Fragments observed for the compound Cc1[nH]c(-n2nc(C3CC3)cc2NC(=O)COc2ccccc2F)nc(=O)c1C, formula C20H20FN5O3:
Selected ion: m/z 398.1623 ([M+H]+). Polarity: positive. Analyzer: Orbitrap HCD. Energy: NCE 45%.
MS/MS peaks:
mz	I(rel) [%]
125.039	46
136.086	60
138.078	100
205.077	23
245.127	19
246.135	44
258.103	19
258.135	23
